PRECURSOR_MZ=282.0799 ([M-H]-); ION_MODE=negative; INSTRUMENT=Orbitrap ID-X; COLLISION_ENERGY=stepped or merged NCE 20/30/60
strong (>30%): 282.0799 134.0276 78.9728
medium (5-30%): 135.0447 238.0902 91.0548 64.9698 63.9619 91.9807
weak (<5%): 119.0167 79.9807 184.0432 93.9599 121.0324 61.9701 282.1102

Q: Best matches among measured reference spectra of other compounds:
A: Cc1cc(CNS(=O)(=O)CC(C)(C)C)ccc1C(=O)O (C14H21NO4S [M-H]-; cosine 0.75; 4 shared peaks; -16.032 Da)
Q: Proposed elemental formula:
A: C13H17NO4S
Q: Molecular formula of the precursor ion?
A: C13H16NO4S-
Q: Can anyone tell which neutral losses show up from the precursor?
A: CO2 (carbon dioxide) to 238.0902
Q: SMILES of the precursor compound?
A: O=C(O)c1cccc(CCNS(=O)(=O)CC2CC2)c1
